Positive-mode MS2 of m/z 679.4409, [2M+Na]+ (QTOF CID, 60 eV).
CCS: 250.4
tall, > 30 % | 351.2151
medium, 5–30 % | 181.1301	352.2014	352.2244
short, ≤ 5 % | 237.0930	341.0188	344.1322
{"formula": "C19H28N4O", "smiles": "O=C(C1CC1)N1CCCCCC1C1CCN(c2ncccn2)CC1", "name": "1-cyclopropanecarbonyl-2-[1-(pyrimidin-2-yl)piperidin-4-yl]azepane"}
